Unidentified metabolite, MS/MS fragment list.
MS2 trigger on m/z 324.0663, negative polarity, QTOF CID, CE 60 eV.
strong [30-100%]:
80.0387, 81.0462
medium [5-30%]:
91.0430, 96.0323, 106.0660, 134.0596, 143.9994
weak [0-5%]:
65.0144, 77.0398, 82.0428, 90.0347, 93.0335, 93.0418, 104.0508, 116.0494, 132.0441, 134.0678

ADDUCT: [M-H]-
NEUTRAL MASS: 325.0732
FRAGMENTS: 134.0596 C8H8NO-, 106.0660 C7H8N-, 91.0430 C6H5N-, 81.0462 C4H5N2-, 80.0387 C4H4N2-
FORMULA: C13H15N3O5S
GROUPS: carboxylic acid, alcohol, aniline nitrogen, sulfonamide, benzene ring, pyrazole
SMILES: Cc1[nH]ncc1S(=O)(=O)N(CCO)c1ccccc1C(=O)O
